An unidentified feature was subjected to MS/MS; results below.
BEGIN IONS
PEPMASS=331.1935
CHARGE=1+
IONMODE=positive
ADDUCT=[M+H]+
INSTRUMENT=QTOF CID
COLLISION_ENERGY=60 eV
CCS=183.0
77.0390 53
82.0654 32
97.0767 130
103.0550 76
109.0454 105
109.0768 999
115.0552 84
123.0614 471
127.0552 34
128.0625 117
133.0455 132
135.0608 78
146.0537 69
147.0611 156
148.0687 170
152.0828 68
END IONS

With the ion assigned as [M+H]+, the free molecule has mass 331.1935 - 1.0073 = 330.1862.
10 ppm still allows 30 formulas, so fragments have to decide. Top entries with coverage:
C15H24F2N4O2 -1.5 ppm, 85%
C18H23FN4O +1.9 ppm, 100%
C16H28FN2O2P -3.1 ppm, 83%
C11H20F2N10 +6.6 ppm, 96%
C15H27FN4OS -8.3 ppm, 83%
C11H20F2N10 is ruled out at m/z 152.0828, a fragment that C18H23FN4O explains as C7H10N3O+.
In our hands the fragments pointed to C18H23FN4O: +1.9 ppm, RDBE 9.
Assign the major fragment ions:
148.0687 C10H9F+, loss of C8H15N4O
147.0611 C10H8F+, loss of C8H16N4O
135.0608 C9H8F+, loss of C9H16N4O
133.0455 C9H6F+, loss of C9H18N4O
123.0614 C8H8F+, loss of C10H16N4O
109.0454 C7H6F+, loss of C11H18N4O; fluorobenzyl
97.0767 C5H9N2+, loss of C13H15FN2O
Spectrum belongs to 1-[cyclopropyl(4-fluoro-3-methylphenyl)methyl]-3-[(1,5-dimethyl-1H-pyrazol-4-yl)methyl]urea (C18H23FN4O); structure given as Cc1cc(C(NC(=O)NCc2cnn(C)c2C)C2CC2)ccc1F.
